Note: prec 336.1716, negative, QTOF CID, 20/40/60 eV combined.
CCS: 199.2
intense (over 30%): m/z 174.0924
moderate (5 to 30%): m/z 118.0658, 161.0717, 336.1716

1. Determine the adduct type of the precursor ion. [M-H]-
2. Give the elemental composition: C20H23N3O2
3. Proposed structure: CCC(=O)Nc1ccc(C(C)NC(=O)N2Cc3ccccc3C2)cc1
